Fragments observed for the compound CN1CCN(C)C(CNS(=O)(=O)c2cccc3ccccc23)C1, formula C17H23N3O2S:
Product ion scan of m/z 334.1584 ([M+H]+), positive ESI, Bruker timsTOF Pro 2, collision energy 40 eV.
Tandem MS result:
**tall, >30%** 70.0655 82.0654 84.0811 113.1077 127.0546
**medium, 5-30%** 72.0812 96.0808 97.0768 98.0840 99.0918 112.0998 127.1234 191.0165 334.1590
**short, <5%** 98.0966 143.0493
